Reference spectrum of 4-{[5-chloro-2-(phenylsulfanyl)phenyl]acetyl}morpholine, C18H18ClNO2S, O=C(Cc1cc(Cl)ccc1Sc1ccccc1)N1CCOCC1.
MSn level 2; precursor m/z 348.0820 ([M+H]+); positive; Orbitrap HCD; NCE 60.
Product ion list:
       m/z    int (%) assignment
--------------------------------
    70.065          2     C4H8N+
    88.076         15   C4H10NO+
   165.070          3
   197.042         96    C13H9S+
   198.050         90   C13H10S+
   231.003        100  C13H8ClS+
   233.019          3 C13H10ClS+
